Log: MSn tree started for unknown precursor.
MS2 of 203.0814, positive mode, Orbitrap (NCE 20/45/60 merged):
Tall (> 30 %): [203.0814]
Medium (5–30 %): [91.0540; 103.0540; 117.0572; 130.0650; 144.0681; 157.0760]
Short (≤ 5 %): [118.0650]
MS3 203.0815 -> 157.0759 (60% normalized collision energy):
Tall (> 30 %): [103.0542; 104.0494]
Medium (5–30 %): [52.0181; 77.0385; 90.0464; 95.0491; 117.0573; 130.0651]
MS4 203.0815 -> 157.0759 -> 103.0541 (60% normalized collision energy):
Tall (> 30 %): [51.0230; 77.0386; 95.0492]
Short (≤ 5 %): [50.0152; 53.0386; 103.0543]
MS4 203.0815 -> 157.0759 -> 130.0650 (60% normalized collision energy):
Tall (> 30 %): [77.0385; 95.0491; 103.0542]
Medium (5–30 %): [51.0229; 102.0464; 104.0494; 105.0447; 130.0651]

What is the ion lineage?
C11H11N2O2+ -(CH2O2)-> C10H9N2+ -(C2H2N2)-> C8H7+
C11H11N2O2+ -(CH2O2)-> C10H9N2+ -(CHN)-> C9H8N+
Question: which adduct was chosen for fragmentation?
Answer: [M+H]+
Question: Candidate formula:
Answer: C11H10N2O2
Question: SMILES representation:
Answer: c1cccc(-c2cncn2CC(=O)O)c1
